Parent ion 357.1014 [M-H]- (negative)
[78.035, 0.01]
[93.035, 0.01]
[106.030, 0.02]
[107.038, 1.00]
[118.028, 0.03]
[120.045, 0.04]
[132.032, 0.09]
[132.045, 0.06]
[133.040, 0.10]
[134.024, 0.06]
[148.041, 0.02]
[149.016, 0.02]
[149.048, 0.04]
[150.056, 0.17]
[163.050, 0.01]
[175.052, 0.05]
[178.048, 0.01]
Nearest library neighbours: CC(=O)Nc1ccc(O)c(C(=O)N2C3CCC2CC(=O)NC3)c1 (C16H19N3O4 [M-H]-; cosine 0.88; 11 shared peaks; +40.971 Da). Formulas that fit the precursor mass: C19H19ClN2O3 (+0.7 ppm), C14H22ClF3N2OS (-1.9 ppm), C15H15ClN8O (+8.2 ppm); 102 CHNOPSFCl formulas within 10 ppm. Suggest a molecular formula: C19H19ClN2O3. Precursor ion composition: C19H18ClN2O3-. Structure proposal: CC(=O)Nc1ccc(O)c(C(=O)NCC2(c3cccc(Cl)c3)CC2)c1. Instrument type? Bruker timsTOF Pro 2. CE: 60 eV. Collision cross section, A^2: 192.0.
